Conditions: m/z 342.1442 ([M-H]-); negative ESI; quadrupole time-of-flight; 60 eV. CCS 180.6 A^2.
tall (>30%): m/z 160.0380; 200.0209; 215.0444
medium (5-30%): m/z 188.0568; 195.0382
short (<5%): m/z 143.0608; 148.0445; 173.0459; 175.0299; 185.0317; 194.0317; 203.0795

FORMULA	C16H20F3N3O2
SMILES	CN(C)c1ccc(C(F)(F)F)cc1NC(=O)C1CCCCC(=O)N1
NAME	N-[2-(dimethylamino)-5-(trifluoromethyl)phenyl]-7-oxoazepane-2-carboxamide
